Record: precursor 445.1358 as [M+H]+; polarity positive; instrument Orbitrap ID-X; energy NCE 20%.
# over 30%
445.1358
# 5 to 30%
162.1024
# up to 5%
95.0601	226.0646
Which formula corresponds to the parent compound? C21H24N4O3S2
Give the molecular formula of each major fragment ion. 162.1024 C9H12N3+, 95.0601 C5H7N2+
Structure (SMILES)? O=S(=O)(c1ccc(-c2cnc(C3CCCC3)o2)s1)N1CCN(c2ccccn2)CC1
Name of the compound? 1-{[5-(2-CYCLOPENTYL-1,3-OXAZOL-5-YL)THIOPHEN-2-YL]SULFONYL}-4-(PYRIDIN-2-YL)PIPERAZINE
